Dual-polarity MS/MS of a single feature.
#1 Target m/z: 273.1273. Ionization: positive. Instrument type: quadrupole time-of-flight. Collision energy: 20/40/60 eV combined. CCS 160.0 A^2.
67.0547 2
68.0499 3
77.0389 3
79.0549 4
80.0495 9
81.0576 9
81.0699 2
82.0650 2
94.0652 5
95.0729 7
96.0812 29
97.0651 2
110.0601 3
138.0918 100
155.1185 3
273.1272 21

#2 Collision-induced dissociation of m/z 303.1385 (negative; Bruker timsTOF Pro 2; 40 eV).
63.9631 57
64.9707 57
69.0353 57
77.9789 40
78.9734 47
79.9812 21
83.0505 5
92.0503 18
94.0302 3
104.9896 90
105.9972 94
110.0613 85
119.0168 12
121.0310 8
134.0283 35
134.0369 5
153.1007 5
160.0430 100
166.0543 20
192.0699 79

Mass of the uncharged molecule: 304.1462 from 273.1273 as [M+H-CH3OH]+; 304.1458 from 303.1385 as [M-H]-.
{"formula": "C13H24N2O4S", "fragments": "from the [M-H]- precursor, 192.0699 C7H14NO3S-, 160.0430 C6H10NO2S-, 110.0613 C6H8NO-, 105.9972 C2H4NO2S-, 104.9896 C2H3NO2S-", "smiles": "CCC(CS(=O)(=O)NC(C)Cc1c(C)noc1C)OC"}
